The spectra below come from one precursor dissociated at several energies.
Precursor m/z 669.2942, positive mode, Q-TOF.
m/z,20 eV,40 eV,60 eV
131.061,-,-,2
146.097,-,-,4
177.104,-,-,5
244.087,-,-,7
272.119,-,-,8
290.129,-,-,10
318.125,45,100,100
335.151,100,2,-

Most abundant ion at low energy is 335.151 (C19H19N4O2+); at high energy it is 318.125 (C19H16N3O2+).
adduct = [2M+H]+
fragments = 335.151 C19H19N4O2+, 318.125 C19H16N3O2+
formula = C19H18N4O2
name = 3-{[1-(4-cyanophenyl)-2-oxopyrrolidin-3-yl]amino}-4-methylbenzamide
smiles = c1cc(C(N)=O)cc(NC2CCN(c3ccc(C#N)cc3)C2=O)c1C
